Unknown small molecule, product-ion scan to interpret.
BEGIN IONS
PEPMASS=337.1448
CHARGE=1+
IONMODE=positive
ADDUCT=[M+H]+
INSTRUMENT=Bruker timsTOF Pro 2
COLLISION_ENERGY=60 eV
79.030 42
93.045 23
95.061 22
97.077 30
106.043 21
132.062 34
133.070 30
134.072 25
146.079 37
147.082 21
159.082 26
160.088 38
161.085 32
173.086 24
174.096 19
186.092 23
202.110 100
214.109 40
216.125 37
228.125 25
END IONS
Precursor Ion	C14H21N6O2S+
Formula	C14H20N6O2S
Groups	aniline nitrogen; sulfonamide; piperidine; pyrazole
Smiles	c1(C)cc(C)n(-c2ccc(N3CCC(S(N)(=O)=O)CC3)nn2)n1
